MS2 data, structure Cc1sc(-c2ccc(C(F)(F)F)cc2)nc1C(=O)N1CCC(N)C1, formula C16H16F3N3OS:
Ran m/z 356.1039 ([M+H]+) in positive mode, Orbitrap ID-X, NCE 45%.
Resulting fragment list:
68.0491[4] <C4H6N+> / 70.0648[59] <C4H8N+> / 70.9946[13] / 71.0488[2] / 98.9895[8] / 188.9973[3] / 242.0243[2] <C11H7F3NS+> / 270.0201[8] <C12H7F3NOS+> / 288.0304[100] / 310.0627[9] <C14H11F3N3S+>
